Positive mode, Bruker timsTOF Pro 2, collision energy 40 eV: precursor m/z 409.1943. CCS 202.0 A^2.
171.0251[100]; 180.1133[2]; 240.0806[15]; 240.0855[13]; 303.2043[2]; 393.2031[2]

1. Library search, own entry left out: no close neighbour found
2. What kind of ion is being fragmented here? [M+H]+
3. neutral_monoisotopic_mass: 408.1861
4. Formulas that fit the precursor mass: C16H29F5N2O2S (+0.1 ppm), C21H26F2N2O4 (+2.4 ppm), C12H26FN10O3P (-10.0 ppm); 115 CHNOPSFCl formulas within 10 ppm
5. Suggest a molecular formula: C21H26F2N2O4
6. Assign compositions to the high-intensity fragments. 240.0855 C12H12F2NO2+, 171.0251 C8H5F2O2+
7. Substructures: amide, benzene ring, pyrrolidine
8. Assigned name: 1-[2-(difluoromethoxy)benzoyl]-2-[3-(oxan-4-yl)azetidine-1-carbonyl]pyrrolidine
9. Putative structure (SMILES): c1(C(=O)N2CCCC2C(=O)N2CC(C3CCOCC3)C2)ccccc1OC(F)F
